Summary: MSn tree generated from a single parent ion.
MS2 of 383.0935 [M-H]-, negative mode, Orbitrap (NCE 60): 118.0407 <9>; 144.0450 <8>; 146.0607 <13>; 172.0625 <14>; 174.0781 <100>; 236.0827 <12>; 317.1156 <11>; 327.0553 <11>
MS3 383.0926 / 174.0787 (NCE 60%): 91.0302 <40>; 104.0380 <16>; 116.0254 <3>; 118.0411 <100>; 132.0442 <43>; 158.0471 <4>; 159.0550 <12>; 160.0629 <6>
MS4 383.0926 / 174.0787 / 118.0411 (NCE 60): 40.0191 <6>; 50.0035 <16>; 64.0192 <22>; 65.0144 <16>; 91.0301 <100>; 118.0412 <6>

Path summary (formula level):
C17H15N6O3S-, minus C9H7NO3S gives C8H8N5-, minus C2H4N2 gives C6H4N3-
- Neutral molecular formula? C17H16N6O3S
- Identify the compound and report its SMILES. S(=O)(=O)(Nc1cncc(-c2nncn2C)c1)c1ccc2c(c1)CCC(=O)N2
- Structure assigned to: N-[5-(4-methyl-4H-1,2,4-triazol-3-yl)pyridin-3-yl]-2-oxo-1,2,3,4-tetrahydroquinoline-6-sulfonamide
